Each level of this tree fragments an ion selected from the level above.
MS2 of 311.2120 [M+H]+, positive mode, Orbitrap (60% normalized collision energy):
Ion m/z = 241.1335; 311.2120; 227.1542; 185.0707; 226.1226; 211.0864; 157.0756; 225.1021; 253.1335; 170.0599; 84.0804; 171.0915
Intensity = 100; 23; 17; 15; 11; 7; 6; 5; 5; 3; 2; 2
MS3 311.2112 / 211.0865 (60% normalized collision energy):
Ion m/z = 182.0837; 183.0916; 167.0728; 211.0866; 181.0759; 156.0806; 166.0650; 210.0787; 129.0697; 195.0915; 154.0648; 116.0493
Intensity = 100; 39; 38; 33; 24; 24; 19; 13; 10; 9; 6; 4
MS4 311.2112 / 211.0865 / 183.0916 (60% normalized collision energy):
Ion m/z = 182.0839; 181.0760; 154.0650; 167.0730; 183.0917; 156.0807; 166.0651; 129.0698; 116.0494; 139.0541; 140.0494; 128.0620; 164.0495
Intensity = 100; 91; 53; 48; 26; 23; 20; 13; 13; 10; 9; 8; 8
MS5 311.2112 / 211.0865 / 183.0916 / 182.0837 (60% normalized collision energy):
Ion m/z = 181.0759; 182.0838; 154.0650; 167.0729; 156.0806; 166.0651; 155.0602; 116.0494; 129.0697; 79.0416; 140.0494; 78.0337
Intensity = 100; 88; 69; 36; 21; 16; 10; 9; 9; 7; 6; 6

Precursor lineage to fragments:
C20H27N2O+, minus C7H16 gives C13H11N2O+, minus CO gives C12H11N2+, minus H gives C12H10N2+
Chemical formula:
C20H26N2O
Superclass/class:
Benzoquinolines
Annotated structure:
CCCCCNc1c2c(nc3ccccc13)CC(C)(C)CC2=O
